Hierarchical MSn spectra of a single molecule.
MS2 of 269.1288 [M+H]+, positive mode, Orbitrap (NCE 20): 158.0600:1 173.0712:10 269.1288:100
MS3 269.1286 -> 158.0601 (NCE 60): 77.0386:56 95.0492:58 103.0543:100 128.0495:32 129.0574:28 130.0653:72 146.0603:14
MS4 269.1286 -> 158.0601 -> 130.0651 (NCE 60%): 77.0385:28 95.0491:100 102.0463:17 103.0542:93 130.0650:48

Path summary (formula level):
C16H17N2O2+ -(C6H9NO)-> C10H8NO+ -(CO)-> C9H8N+
formula	C16H16N2O2
smiles	O=C(NC1C=CC(CO)C1)c1cccc2cnccc12
